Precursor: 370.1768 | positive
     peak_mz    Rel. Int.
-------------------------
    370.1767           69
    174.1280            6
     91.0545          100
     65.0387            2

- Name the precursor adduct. [M+H]+
- What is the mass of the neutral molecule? 369.1689
- what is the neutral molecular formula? C20H23N3O4
- Note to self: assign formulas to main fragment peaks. 174.1280 C12H16N+, 91.0545 C7H7+
- Do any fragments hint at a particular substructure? 91.0545 = benzyl/tropylium
- 2D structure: O=C(COc1ccc([N+](=O)[O-])cc1)NC1CCCN(Cc2ccccc2)C1
- Instrument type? Bruker timsTOF Pro 2
- CE: 20/40/60 eV combined
- Collision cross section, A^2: 193.4
